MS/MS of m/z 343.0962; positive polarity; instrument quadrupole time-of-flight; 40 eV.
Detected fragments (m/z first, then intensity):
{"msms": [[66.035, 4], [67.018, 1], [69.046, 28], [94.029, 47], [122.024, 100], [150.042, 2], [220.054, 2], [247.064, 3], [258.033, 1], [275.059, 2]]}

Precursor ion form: [M+H]+. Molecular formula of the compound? C17H15ClN4O2. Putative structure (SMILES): O=C(NCC(c1ccc(Cl)cc1)n1ccnc1)c1cc[nH]c(=O)c1. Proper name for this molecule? N-[2-(4-chlorophenyl)-2-(1H-imidazol-1-yl)ethyl]-2-oxo-1,2-dihydropyridine-4-carboxamide.
